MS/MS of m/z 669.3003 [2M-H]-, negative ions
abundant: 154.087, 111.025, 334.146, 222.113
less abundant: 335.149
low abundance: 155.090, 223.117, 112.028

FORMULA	C18H22FNO4
PRECURSOR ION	C36H43F2N2O8-
SMILES	O=C(O)C1CC12CCN(C(=O)CCCOc1cccc(F)c1)CC2
INSTRUMENT	Bruker timsTOF Pro 2
COLLISION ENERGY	60 eV
CCS	255.8
